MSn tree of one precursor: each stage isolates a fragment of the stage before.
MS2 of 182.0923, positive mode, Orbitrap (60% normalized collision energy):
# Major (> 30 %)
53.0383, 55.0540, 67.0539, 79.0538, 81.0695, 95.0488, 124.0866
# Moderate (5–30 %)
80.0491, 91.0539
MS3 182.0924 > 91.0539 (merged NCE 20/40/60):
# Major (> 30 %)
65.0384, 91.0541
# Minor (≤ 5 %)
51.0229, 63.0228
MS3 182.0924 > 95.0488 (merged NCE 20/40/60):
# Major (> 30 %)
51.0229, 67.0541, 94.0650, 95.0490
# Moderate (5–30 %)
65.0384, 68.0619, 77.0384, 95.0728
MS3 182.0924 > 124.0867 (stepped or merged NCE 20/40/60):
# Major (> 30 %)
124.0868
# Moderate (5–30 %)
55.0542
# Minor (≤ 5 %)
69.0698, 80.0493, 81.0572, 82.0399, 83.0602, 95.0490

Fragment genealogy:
C8H12N3O2+ -(C2H2O2)-> C6H10N3+
Selected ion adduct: [M+H]+
What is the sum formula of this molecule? C8H11N3O2
Annotation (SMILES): O=C(O)Cn1nnc2c1CCCC2
